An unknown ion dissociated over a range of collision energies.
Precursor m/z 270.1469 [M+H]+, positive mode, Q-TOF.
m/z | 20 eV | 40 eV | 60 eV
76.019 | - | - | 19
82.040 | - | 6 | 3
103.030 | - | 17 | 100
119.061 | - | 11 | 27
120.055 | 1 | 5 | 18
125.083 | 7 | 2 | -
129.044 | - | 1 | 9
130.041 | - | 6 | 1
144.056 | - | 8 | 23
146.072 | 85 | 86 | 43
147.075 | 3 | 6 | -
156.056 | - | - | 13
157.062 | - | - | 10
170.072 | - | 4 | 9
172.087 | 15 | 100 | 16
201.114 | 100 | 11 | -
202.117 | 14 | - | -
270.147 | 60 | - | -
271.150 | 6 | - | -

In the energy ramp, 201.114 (C11H13N4+) starts as the base peak and 103.030 (C6H3N2+) ends as it.
Formula	C13H15N7
Smiles	N#Cc1ccnc(N2CCN(Cc3nc[nH]n3)CC2)c1
